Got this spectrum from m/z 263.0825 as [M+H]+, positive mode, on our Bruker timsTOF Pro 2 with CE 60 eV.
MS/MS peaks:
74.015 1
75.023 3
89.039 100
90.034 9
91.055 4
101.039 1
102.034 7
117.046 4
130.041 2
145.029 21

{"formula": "C16H10N2O2", "groups": "amide, nitrile, benzene ring, furan", "smiles": "N#Cc1cccc(NC(=O)c2cc3ccccc3o2)c1"}
